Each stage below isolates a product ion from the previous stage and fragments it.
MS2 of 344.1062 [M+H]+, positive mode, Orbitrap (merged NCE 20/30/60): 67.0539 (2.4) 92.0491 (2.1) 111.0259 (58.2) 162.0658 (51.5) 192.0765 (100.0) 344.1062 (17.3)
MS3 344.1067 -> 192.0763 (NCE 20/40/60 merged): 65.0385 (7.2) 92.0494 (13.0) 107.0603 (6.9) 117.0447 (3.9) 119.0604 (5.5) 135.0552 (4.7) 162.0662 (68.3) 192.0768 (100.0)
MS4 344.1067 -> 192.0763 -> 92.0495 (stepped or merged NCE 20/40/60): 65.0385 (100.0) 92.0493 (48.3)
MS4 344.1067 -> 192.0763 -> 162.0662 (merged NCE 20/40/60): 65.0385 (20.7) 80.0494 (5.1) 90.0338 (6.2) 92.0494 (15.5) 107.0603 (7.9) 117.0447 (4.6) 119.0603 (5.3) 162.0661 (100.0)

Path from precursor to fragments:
C17H18N3O3S+ -(C8H8OS)-> C9H10N3O2+ -(C3H4N2O2)-> C6H6N+
C17H18N3O3S+ -(C8H8OS)-> C9H10N3O2+ -(CH2O)-> C8H8N3O+
- Formula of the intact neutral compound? C17H17N3O3S
- Structure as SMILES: Cc1ccc(CCc2nc(-c3cc4c([nH]c3=O)CCOC4)no2)s1
